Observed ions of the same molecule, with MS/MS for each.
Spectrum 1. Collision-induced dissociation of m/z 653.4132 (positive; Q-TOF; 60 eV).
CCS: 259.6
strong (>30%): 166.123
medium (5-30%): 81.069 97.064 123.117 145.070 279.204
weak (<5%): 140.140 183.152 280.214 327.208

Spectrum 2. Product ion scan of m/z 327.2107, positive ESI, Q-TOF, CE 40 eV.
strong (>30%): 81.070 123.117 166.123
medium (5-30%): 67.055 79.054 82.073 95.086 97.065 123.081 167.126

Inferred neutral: 326.2030 from 653.4132 as [2M+H]+, 326.2034 from 327.2107 as [M+H]+
formula: C17H30N2O2S
fragments: from the [M+H]+ precursor, 166.123 C10H16NO+; 123.117 C9H15+; 97.065 C6H9O+; 81.070 C6H9+; 67.055 C5H7+
smiles: CSC1(CNC(=O)N2C(C)CC3CCCCC32)CCOCC1
